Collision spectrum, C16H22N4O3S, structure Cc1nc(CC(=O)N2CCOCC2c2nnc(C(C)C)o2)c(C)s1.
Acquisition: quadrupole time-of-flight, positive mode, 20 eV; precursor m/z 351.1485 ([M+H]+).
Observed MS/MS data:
{86.061, 12} C4H8NO+; {113.071, 3} C5H9N2O+; {126.037, 10} C6H8NS+; {154.032, 62} C7H8NOS+; {198.124, 10} C9H16N3O2+; {239.085, 6} C11H15N2O2S+; {264.080, 8}; {351.149, 100} C16H23N4O3S+
